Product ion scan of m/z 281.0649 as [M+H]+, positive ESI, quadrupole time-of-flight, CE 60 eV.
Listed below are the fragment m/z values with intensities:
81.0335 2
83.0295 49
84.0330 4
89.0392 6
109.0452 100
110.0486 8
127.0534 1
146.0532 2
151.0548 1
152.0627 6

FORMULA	C14H13FO3S
SMILES	CS(=O)(=O)c1ccc(OCc2cccc(F)c2)cc1
NAME	1-[(3-fluorophenyl)methoxy]-4-methanesulfonylbenzene
